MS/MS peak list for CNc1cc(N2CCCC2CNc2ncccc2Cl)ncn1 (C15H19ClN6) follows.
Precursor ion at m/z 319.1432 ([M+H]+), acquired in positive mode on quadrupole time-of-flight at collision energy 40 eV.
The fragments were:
81.046; 6 | 137.083; 41 | 141.022; 5 | 149.083; 3 | 163.099; 23 | 167.038; 2 | 191.130; 100 | 195.069; 2
